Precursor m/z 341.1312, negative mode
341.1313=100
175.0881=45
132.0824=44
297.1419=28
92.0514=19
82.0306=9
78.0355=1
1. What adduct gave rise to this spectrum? [M-H]-
2. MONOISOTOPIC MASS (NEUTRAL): 342.1380
3. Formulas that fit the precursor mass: C19H19FN2O3 (+1.5 ppm), C12H27N2O5PS (+1.9 ppm), C17H19ClN6 (+7.3 ppm); 66 CHNOPSFCl formulas within 10 ppm
4. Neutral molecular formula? C19H19FN2O3
5. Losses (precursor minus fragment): CO2 (carbon dioxide) to 297.1419
6. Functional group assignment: carboxylic acid; lactam; benzene ring; pyridine; aryl fluoride
7. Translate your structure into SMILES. O=C(O)C1CCC(=O)N(CCc2ccc(F)cc2)C1c1ccncc1
8. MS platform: Bruker timsTOF Pro 2
9. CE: 20 eV
10. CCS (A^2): 180.0
